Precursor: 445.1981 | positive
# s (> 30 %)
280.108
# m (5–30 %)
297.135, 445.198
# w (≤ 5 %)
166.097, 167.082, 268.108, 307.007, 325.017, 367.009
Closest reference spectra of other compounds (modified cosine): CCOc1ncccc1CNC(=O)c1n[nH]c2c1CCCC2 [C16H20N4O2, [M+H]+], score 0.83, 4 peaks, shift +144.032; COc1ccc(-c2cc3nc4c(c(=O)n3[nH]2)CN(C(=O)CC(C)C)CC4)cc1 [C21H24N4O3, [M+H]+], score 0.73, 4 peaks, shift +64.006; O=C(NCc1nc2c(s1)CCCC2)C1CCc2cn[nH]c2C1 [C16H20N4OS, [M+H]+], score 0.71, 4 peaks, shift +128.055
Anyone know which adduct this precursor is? [M+H]+
Formula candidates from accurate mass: C24H24N6O3 (-0.4 ppm), C23H32Cl2F2N2 (-0.5 ppm), C19H25ClN10O (+1.6 ppm), C32H25FO (+4.2 ppm); 90 CHNOPSFCl formulas within 5 ppm
Neutral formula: C24H24N6O3
Main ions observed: 297.135 C16H17N4O2+, 280.108 C16H14N3O2+
Which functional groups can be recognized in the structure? amide, methoxy, benzene ring, pyrazole, pyrimidine
Best-matching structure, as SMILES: COc1ccc(-c2cc3nc4c(c(=O)n3[nH]2)CN(C(=O)c2n[nH]c3c2CCCC3)CC4)cc1
Instrument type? Orbitrap ID-X
Which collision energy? NCE 30%
